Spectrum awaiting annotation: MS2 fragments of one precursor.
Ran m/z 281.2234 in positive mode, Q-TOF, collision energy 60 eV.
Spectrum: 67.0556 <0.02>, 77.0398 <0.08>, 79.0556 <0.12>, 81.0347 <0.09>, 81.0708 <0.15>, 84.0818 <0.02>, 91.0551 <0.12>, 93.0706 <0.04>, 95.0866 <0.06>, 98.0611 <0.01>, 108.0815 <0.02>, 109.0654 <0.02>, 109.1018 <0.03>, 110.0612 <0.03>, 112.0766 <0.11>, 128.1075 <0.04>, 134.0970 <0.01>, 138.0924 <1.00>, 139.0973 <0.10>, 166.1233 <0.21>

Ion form [M+H]+; neutral M computed as 281.2234 - 1.0073 = 280.2161.
Formula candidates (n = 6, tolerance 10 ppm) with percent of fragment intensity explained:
C13H29FN2O3 -0.3 ppm, 13%
C16H28N2O2 +3.7 ppm, 90%
C9H25FN8O +9.2 ppm, 21%
On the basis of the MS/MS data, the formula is C16H28N2O2 (+3.7 ppm; 4 rings and double bonds).
Fragments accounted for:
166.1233 C10H16NO+, loss of C6H13NO
138.0924 C8H12NO+, loss of C8H17NO
91.0551 C7H7+, loss of C9H22N2O2
81.0708 C6H9+, loss of C10H20N2O2
79.0556 C6H7+, loss of C10H22N2O2
The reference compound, CC(CN1CCOCC1)NC(=O)C1(C2CCC2)CCC1, has the formula C16H28N2O2.
